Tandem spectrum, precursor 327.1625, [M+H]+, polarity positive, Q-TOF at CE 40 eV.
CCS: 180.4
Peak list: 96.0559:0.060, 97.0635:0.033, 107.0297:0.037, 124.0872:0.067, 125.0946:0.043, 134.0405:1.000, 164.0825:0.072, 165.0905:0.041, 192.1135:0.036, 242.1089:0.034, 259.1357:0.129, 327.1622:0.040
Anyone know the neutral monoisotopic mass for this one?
326.1543
Give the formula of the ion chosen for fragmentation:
C18H20FN4O+
For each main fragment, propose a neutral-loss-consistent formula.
259.1357 C14H16FN4+; 165.0905 C8H11N3O+; 164.0825 C8H10N3O+; 134.0405 C8H5FN+; 124.0872 C6H10N3+
Note: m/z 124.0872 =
C6H10N3+
Neutral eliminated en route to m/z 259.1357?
C4H4O
Elemental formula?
C18H19FN4O
Sum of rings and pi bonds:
11
Functional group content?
tertiary amine, nitrile, benzene ring, piperidine, aryl fluoride
Give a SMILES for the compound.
N#Cc1cc(F)ccc1CN1CCCC(c2noc(C3CC3)n2)C1
